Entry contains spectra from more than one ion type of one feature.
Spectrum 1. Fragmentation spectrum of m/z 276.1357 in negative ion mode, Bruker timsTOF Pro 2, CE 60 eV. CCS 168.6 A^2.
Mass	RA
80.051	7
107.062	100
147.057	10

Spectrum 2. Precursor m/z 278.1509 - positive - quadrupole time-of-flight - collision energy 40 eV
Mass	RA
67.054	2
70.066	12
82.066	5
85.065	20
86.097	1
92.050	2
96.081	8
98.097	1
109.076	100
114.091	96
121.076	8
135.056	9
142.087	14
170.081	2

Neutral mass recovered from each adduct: 277.1430 from 276.1357 as [M-H]-; 277.1436 from 278.1509 as [M+H]+.
What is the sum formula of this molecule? C14H19N3O3. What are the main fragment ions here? from the [M-H]- precursor, 147.057 C8H7N2O-; 107.062 C6H7N2-; 80.051 C5H6N-. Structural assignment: O=C1C(O)CCCCN1CC(=O)Nc1ccc(C)nc1.
